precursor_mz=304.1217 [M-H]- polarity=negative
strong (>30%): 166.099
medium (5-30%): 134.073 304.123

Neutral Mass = 305.1295
Formula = C16H20ClN3O
Smiles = COC1CC(c2ncc[nH]2)N(CCc2cccc(Cl)c2)C1
Instrument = Bruker timsTOF Pro 2
Collision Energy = 20 eV
Ccs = 173.9
